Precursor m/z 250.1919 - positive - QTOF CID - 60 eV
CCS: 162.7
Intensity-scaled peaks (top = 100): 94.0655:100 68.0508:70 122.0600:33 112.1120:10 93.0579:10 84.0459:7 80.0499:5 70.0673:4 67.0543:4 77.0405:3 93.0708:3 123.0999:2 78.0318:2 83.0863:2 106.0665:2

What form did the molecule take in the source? [M+H]+. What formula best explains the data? C14H23N3O. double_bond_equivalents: 5. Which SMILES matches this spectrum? CC1CCNCCC1NCc1cnc(C2CC2)o1.
